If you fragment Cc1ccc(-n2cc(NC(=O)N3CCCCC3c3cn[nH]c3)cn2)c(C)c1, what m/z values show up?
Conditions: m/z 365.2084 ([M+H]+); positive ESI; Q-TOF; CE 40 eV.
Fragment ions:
214.0980 100
199.0746 29
171.0909 22
144.0771 10
187.0880 9
152.1188 6
188.1188 6
135.0920 5
186.1033 5
81.0455 5
178.0983 4
159.0922 4
Collision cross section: 197.6
